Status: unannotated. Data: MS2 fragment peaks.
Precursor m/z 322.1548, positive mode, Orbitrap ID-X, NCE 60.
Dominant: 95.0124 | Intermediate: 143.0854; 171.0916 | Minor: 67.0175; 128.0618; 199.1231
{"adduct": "[M+H]+", "neutral_mass": "321.1477", "precursor_ion": "C19H20N3O2+", "fragments": "171.0916 C11H11N2+, 95.0124 C5H3O2+", "formula": "C19H19N3O2", "rdbe": "12", "groups": "amide; benzene ring; furan; pyrazole", "smiles": "Cc1cccc(-c2cc3n(n2)CCCN(C(=O)c2ccoc2)C3)c1"}
